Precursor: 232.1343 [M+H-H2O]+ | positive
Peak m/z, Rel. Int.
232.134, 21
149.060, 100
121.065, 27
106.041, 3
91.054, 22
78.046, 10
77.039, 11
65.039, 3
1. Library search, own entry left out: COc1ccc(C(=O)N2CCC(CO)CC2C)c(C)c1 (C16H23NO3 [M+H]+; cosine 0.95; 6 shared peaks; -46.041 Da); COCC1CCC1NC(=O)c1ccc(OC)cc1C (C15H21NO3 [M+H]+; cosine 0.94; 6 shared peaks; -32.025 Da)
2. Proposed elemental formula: C14H19NO3
3. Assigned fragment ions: 149.060 C9H9O2+; 121.065 C8H9O+; 91.054 C7H7+; 78.046 C6H6+; 77.039 C6H5+
4. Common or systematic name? N-{[1-(hydroxymethyl)cyclopropyl]methyl}-4-methoxy-2-methylbenzamide
5. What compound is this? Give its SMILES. COc1ccc(C(=O)NCC2(CO)CC2)c(C)c1
6. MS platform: Bruker timsTOF Pro 2
7. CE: stepped 20/40/60 eV
8. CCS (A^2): 151.7
